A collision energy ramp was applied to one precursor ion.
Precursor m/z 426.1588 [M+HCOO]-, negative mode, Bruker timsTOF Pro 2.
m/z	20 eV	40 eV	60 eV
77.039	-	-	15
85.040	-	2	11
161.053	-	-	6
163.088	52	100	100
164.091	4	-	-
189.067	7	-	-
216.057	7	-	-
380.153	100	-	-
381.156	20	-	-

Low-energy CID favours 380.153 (C20H19FN5O2-), whereas high-energy CID favours 163.088 (C9H11N2O-).
1. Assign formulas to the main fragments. 380.153 C20H19FN5O2-, 163.088 C9H11N2O-, 85.040 C3H5N2O-, 77.039 C6H5-
2. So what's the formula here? C20H20FN5O2
3. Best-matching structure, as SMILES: O=C(NCCNC(=O)c1ccccc1)NCc1ccc(-n2ccnc2)c(F)c1
